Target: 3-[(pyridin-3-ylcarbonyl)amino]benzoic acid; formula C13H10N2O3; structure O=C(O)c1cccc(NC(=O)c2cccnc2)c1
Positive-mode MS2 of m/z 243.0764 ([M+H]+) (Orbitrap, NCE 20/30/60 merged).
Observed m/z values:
[
51.023;0.03,
53.038;0.05,
65.038;0.05,
78.033;0.58,
79.041;0.09,
80.049;0.29,
96.044;0.12,
106.028;0.47,
115.054;0.04,
142.065;0.04,
168.068;0.03,
169.076;0.04,
170.060;0.11,
182.060;0.03,
197.071;0.15,
215.081;0.05,
225.066;1.00,
243.076;0.91
]
